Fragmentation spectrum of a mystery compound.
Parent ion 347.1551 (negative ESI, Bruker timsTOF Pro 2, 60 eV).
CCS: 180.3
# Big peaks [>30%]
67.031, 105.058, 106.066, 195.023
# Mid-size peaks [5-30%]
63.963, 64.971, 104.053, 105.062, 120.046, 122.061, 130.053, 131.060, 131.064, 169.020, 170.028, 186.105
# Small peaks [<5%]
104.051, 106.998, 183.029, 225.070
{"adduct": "[M-H]-", "formula": "C17H24N4O2S", "smiles": "Cc1c(NCc2nccn2C(C)C)cccc1S(=O)(=O)NC1CC1"}
